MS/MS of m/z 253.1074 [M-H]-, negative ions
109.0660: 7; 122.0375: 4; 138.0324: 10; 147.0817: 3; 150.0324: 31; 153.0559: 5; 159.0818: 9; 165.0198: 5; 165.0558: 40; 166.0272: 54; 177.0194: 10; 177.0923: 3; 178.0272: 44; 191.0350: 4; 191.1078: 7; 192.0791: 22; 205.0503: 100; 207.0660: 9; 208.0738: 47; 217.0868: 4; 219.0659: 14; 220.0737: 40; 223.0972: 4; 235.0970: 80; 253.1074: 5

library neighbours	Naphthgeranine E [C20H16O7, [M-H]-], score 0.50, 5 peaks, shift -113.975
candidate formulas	C11H20F2O2S (-2.1 ppm), C14H19FOS (+2.4 ppm), C13H18O5 (-2.9 ppm); 7 CHNOPSFCl formulas within 5 ppm
formula	C13H18O5
fragments	235.0970 C13H15O4-, 208.0738 C11H12O4-, 205.0503 C11H9O4-, 178.0272 C9H6O4-, 166.0272 C8H6O4-
rdbe	5
class	Organic oxygen compounds > Organooxygen compounds > Carbonyl compounds
np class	Polyketides; Phloroglucinols
name	Phomalone
smiles	CCCC(=O)c1c(OC)cc(O)c(CCO)c1O
reported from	Leptosphaeria etheridgei
instrument	Orbitrap ID-X
collision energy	45% (normalized)
